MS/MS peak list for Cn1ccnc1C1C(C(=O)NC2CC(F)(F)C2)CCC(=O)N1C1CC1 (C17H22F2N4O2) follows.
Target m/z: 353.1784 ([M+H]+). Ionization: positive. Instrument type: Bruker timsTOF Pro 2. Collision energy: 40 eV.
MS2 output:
high, above 30% of base peak: [121.0765, 135.0924, 161.0717, 163.0872, 189.0662]
mid, 5-30%: [83.0606, 95.0610, 133.0766, 138.0922, 220.1439, 246.1239, 296.1201]
